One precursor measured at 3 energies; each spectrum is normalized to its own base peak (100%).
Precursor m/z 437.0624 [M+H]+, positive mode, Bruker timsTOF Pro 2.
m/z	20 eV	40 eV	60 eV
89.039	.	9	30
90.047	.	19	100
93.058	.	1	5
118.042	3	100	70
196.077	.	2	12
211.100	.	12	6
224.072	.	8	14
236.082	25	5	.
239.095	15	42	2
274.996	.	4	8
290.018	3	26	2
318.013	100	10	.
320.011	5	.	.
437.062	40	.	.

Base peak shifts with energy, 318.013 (C15H13BrNO2+) first, then 90.047 (C7H6+) at the top of the ramp.
Fragments: 318.013 C15H13BrNO2+, 290.018 C14H13BrNO+, 236.082 C14H10N3O+, 224.072 C14H10NO2+, 196.077 C13H10NO+, 90.047 C7H6+, 89.039 C7H5+
Formula: C21H17BrN4O2
Smiles: COc1ccc(Br)cc1NC(=O)c1ccc(Cn2nnc3ccccc32)cc1
Name: 4-[(1H-1,2,3-benzotriazol-1-yl)methyl]-N-(5-bromo-2-methoxyphenyl)benzamide
